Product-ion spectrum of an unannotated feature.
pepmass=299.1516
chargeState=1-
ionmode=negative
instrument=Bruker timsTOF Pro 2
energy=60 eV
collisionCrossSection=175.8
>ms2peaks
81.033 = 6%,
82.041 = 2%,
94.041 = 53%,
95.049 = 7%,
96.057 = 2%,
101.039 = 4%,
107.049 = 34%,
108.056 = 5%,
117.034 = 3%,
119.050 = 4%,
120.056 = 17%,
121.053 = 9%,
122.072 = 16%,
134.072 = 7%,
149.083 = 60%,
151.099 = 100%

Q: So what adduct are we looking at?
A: [M-H]-
Q: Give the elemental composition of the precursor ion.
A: C16H19N4O2-
Q: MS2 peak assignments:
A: 151.099 C7H11N4-, 149.083 C7H9N4-, 94.041 C4H4N3-
Q: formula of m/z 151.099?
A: C7H11N4-
Q: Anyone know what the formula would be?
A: C16H20N4O2
Q: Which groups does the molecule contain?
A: amide, alcohol, benzene ring, piperidine
Q: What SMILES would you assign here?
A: O=C(C(O)Cc1ccccc1)N1CCC(c2nnc[nH]2)CC1
